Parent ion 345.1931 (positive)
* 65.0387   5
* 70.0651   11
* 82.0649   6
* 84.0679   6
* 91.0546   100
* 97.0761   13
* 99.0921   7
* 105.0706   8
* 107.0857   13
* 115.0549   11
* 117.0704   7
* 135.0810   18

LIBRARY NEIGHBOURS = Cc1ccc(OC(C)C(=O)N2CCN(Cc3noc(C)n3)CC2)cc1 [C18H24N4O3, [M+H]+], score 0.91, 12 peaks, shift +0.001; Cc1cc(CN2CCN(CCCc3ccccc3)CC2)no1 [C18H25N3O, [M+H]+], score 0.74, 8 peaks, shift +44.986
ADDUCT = [M+H]+
FORMULA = C18H24N4O3
FRAGMENTS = 135.0810 C9H11O+, 117.0704 C9H9+, 115.0549 C9H7+, 107.0857 C8H11+, 105.0706 C8H9+, 97.0761 C5H9N2+, 91.0546 C7H7+, 70.0651 C4H8N+
RDBE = 9
SMILES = Cc1cccc(OC(C)C(=O)N2CCN(Cc3noc(C)n3)CC2)c1
NAME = 1-{4-[(5-methyl-1,2,4-oxadiazol-3-yl)methyl]piperazin-1-yl}-2-(3-methylphenoxy)propan-1-one
INSTRUMENT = Bruker timsTOF Pro 2
COLLISION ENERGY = 60 eV
CCS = 181.9
